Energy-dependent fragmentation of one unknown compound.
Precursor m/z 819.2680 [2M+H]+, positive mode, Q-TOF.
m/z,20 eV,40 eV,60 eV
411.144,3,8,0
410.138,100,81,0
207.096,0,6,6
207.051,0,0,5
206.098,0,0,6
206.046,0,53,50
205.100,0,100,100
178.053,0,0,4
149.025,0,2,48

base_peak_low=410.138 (C18H24N3O6S+); base_peak_high=205.100 (C8H17N2O2S+)
{"fragments": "410.138 C18H24N3O6S+; 205.100 C8H17N2O2S+", "formula": "C18H23N3O6S", "smiles": "O=C(NCC(=O)N1CCN(C2CCS(=O)(=O)C2)CC1)c1ccc2c(c1)OCO2"}
